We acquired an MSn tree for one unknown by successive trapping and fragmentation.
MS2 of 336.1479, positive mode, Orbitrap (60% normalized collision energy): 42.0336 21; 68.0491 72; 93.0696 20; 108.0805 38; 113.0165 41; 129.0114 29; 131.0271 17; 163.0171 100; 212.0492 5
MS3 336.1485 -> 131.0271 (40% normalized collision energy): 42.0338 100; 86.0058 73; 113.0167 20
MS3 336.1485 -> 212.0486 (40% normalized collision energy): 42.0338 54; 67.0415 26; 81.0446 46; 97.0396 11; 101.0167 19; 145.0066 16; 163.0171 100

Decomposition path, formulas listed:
C15H22N5O2S+ -(C7H12N2)-> C8H10N3O2S+
Adduct: [M+H]+
Formula: C15H21N5O2S
Smiles: Cc1cnn(C2CC3CCC(C2)N3S(=O)(=O)c2cn(C)cn2)c1
